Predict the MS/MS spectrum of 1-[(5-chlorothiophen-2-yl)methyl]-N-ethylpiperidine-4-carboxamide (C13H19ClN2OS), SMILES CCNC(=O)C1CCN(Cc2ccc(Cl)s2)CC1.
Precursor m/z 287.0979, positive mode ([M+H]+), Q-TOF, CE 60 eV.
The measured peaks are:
strong (>30%): 130.9721
medium (5-30%): 96.0031 94.9954 86.9999 78.9408
Ion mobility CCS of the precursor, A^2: 165.5
